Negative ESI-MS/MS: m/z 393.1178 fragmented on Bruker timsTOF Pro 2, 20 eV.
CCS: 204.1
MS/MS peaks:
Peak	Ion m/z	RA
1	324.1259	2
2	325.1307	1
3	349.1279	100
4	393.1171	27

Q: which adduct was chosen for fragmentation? [M-H]-. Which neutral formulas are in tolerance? C18H17F3N4O3 (-0.5 ppm), C12H27FN2O7S2 (+1.8 ppm), C10H25Cl2FN8OS (+4.5 ppm), C20H20F2O6 (+5.8 ppm), C13H24Cl2N8S (+7.4 ppm); 170 CHNOPSFCl formulas within 10 ppm. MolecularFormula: C18H17F3N4O3. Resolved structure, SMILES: O=C(NC1CCN(c2ccc(C(F)(F)F)cn2)CC1)c1ccc(C(=O)O)nc1.
